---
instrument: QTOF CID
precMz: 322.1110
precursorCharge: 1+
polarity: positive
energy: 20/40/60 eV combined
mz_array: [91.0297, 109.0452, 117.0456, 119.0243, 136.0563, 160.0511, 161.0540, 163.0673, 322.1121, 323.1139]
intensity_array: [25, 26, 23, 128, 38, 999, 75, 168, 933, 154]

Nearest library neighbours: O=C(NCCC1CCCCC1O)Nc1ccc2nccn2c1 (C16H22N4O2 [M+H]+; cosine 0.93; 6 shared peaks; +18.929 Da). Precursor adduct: [M+H]+. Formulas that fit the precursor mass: C17H12FN5O (+3.5 ppm), C13H17F2NO6 (+4.1 ppm), C14H22ClFNO2P (-7.3 ppm), C13H21Cl2N3O2 (+8.2 ppm); 50 CHNOPSFCl formulas within 10 ppm. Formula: C17H12FN5O. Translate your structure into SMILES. O=C(Nc1ccc2nccn2c1)c1ccn(-c2ccc(F)cc2)n1.
